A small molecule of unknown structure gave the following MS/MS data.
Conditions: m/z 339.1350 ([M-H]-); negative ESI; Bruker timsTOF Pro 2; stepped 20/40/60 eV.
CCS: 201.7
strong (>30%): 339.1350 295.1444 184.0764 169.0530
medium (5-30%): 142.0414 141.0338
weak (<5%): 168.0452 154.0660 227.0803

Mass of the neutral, [M-H]- basis: 339.1350 + 1.0073 = 340.1423 Da
Exam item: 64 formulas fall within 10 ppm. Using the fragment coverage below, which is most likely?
C19H20N2O4 -0.1 ppm, 100%
C9H18F2N8O4 +1.1 ppm, 99%
C12H20N8O2S -2.1 ppm, 99%
C13H21N6O3P +2.9 ppm, 100%
C12H17FN8O3 +4.4 ppm, 100%
Coverage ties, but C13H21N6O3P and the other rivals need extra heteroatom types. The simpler C19H20N2O4 is right (-0.1 ppm; RDBE 11).
Fragment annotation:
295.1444 C18H19N2O2-, loss of carbon dioxide (CO2)
184.0764 C12H10NO-, loss of C7H9NO3
168.0452 C11H6NO-, loss of C8H13NO3
The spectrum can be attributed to 1-[5-(4-methoxyphenyl)pyridine-3-carbonyl]-3-methylpyrrolidine-3-carboxylic acid, C19H20N2O4, COc1ccc(-c2cncc(C(=O)N3CCC(C)(C(=O)O)C3)c2)cc1.
